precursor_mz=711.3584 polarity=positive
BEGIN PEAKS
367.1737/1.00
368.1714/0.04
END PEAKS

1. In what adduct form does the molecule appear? [2M+Na]+
2. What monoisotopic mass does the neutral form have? 344.1848
3. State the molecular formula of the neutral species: C18H24N4O3
4. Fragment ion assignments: 367.1737 C18H24N4NaO3+
5. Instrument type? Bruker timsTOF Pro 2
6. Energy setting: 20/40/60 eV combined
7. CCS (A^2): 263.9
